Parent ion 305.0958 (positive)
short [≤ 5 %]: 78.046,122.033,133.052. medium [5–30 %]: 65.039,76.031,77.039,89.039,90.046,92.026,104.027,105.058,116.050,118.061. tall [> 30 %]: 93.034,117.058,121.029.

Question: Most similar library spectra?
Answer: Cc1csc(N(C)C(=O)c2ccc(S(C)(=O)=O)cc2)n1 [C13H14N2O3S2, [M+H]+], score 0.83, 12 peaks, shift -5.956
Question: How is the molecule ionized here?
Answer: [M+H]+
Question: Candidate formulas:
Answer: C15H16N2O3S (+1.2 ppm), C15H14ClFN4 (-1.9 ppm), C11H16N2O8 (-7.0 ppm), C14H19Cl2FN2 (-7.9 ppm); 60 CHNOPSFCl formulas within 10 ppm
Question: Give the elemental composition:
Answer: C15H16N2O3S
Question: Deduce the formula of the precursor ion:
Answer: C15H17N2O3S+
Question: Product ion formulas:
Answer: 117.058 C8H7N+, 105.058 C7H7N+, 77.039 C6H5+
Question: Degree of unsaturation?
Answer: 9
Question: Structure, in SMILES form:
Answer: Cc1cccc(N(C)C(=O)c2ccc(S(C)(=O)=O)cc2)n1
Question: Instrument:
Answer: Bruker timsTOF Pro 2
Question: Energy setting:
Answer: 60 eV
Question: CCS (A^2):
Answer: 174.6
